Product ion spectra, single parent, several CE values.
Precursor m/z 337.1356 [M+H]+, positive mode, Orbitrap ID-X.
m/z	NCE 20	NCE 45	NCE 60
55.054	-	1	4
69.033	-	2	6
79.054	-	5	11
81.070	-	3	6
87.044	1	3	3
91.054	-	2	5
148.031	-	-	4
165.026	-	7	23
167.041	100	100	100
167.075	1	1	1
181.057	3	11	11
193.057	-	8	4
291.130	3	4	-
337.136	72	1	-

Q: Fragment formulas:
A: 181.057 C9H7F2N2+; 167.041 C8H5F2N2+; 165.026 C8H3F2N2+; 79.054 C6H7+
Q: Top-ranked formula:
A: C17H18F2N2O3
Q: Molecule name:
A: (2R,5S)-5-[1-(4-cyano-2,6-difluorophenyl)piperidin-4-yl]oxolane-2-carboxylic acid
Q: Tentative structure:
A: c1(F)cc(C#N)cc(F)c1N1CCC(C2CCC(C(=O)O)O2)CC1
